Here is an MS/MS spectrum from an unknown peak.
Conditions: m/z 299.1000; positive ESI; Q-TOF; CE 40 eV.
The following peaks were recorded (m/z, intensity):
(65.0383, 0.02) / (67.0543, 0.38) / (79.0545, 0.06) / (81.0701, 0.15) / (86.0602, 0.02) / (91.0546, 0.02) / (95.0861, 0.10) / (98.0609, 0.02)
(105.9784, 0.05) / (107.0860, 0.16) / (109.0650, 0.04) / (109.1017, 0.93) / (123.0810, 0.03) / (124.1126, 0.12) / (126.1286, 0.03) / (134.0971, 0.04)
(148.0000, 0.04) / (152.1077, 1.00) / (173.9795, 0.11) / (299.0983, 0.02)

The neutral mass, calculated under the [M+H]+ assumption, is 299.1000 - 1.0073 = 298.0927 Da.
47 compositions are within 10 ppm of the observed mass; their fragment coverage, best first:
C12H18N4OS2 +1.7 ppm, 99%
C10H20FN2O3PS +3.7 ppm, 97%
C11H20ClFN2O2S +3.1 ppm, 96%
Selected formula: C12H18N4OS2 (error +1.7 ppm, RDBE 6).
Can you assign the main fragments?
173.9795 C4H4N3OS2+, loss of C8H15N
152.1077 C9H14NO+, loss of C3H5N3S2
124.1126 C8H14N+, loss of C4H5N3OS2
109.1017 C8H13+, loss of C4H6N4OS2
107.0860 C8H11+, loss of C4H8N4OS2
95.0861 C7H11+, loss of C5H8N4OS2
81.0701 C6H9+, loss of C6H10N4OS2
79.0545 C6H7+, loss of C6H12N4OS2
67.0543 C5H7+, loss of C7H12N4OS2
Substructures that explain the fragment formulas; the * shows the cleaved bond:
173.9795 *C(=O)Nc1nc(SC)ns1
152.1077 *C(=O)N1CCC2CCCCC21
124.1126 *N1CCC2CCCCC21
109.1017 *CCC1CCCCC1*
The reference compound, C1CCCC2CCN(C(=O)Nc3nc(SC)ns3)C12, has the formula C12H18N4OS2.
